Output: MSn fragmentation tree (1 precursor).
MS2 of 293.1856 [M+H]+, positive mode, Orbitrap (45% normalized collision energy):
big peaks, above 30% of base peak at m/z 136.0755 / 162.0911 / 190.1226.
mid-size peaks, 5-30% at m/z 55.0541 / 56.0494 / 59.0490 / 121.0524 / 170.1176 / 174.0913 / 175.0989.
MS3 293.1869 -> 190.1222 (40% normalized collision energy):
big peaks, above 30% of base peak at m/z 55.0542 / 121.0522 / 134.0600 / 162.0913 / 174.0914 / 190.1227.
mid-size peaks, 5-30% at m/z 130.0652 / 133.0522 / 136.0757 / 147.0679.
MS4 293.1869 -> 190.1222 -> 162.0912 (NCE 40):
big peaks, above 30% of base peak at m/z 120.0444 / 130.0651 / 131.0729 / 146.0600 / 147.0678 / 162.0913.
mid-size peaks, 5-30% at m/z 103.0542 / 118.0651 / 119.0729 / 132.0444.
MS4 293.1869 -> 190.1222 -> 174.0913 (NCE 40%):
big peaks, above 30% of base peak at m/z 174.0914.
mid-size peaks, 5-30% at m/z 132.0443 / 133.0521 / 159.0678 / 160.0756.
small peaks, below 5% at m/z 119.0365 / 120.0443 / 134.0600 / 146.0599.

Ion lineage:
C16H25N2O3+ -(C4H9NO2)-> C12H16NO+ -(C2H4)-> C10H12NO+
C16H25N2O3+ -(C4H9NO2)-> C12H16NO+ -(CH4)-> C11H12NO+
{"formula": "C16H24N2O3", "smiles": "COc1ccccc1N1CCC(NC(=O)C(C)OC)CC1"}
